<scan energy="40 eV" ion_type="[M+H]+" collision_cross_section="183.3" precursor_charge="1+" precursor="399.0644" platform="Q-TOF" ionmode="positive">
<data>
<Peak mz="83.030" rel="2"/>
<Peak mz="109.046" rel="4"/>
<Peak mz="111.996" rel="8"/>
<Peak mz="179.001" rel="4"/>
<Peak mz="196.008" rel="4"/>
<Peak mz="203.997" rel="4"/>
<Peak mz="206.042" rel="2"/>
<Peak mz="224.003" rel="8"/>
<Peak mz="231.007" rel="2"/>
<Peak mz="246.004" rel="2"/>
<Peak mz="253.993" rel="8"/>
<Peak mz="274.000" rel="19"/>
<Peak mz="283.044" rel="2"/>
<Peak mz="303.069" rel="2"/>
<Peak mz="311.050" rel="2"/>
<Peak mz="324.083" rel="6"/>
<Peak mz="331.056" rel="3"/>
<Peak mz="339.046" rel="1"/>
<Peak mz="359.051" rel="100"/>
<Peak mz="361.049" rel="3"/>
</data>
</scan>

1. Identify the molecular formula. C17H11ClF4N4O
2. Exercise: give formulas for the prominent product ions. 359.051 C17H10ClF2N4O+; 324.083 C17H10F2N4O+; 274.000 C10H4ClF3N3O+; 253.993 C10H3ClF2N3O+; 203.997 C9H3ClN3O+
3. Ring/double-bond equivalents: 12
4. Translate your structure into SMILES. Cc1ccc(F)c(NC(=O)c2cnn(-c3ncccc3Cl)c2C(F)(F)F)c1
